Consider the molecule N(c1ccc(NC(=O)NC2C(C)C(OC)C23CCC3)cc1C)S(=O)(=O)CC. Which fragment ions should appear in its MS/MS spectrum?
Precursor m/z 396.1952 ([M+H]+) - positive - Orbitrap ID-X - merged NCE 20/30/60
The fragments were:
65.039 6 C5H5+
67.054 22 C5H7+
79.054 96 C6H7+
81.070 9 C6H9+
82.065 12 C5H8N+
84.080 8 C5H10N+
91.054 54 C7H7+
95.049 11 C6H7O+
96.081 10 C6H10N+
105.070 19 C8H9+
107.085 75 C8H11+
109.065 9 C7H9O+
109.101 8 C8H13+
121.076 48 C7H9N2+
124.112 100 C8H14N+
139.111 12 C9H15O+
149.060 13 C9H9O2+
156.138 27 C9H18NO+
164.081 7 C8H10N3O+
396.195 32 C19H30N3O4S+
